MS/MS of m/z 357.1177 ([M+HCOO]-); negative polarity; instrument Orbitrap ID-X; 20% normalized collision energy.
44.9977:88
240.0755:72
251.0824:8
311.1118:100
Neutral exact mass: 312.1198. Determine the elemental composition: C14H15F3N4O. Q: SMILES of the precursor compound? CCNC(=O)CN(C)c1nc(C(F)(F)F)nc2ccccc12.
